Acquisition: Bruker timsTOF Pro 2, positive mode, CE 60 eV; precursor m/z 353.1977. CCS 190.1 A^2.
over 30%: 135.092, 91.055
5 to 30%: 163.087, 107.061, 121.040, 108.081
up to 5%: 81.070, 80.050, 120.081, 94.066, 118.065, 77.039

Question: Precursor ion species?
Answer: [M+H]+
Question: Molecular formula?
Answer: C20H24N4O2
Question: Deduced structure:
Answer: c1(CN2CCC(NC(=O)Cc3n[nH]c4c3CCCC4)C2=O)ccccc1
